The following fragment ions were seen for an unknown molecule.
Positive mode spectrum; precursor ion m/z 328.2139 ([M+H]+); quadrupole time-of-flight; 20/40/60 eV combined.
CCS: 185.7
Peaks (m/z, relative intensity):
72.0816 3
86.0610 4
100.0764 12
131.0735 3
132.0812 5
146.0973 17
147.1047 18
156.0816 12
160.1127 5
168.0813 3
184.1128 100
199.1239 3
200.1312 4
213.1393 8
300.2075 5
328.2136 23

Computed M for [M+H]+: 328.2139 - 1.0073 = 327.2066
Within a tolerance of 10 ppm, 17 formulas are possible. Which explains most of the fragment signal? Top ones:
C15H26FN5O2 -1.3 ppm, 31%
C18H25N5O +2.2 ppm, 96%
C10H29N7O3S +4.2 ppm, 65%
Under C18H25N5O, m/z 160.1127 reads as C11H14N+; under C10H29N7O3S it has no valid formula.
The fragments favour C18H25N5O (+2.2 ppm; RDBE 9).
Fragments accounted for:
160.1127 C11H14N+, loss of C7H12N4O
147.1047 C10H13N+, loss of C8H13N4O
146.0973 C10H12N+, loss of C8H14N4O
132.0812 C9H10N+, loss of C9H16N4O
100.0764 C5H10NO+, loss of C13H16N4
86.0610 C4H8NO+, loss of C14H18N4
72.0816 C4H10N+, loss of C14H16N4O
What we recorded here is N-ethyl-N-methyl-2-{4-[(6-methyl-1,2,3,4-tetrahydroquinolin-1-yl)methyl]-1H-1,2,3-triazol-1-yl}acetamide, with formula C18H25N5O and SMILES CCN(C)C(=O)Cn1cc(CN2CCCc3cc(C)ccc32)nn1.
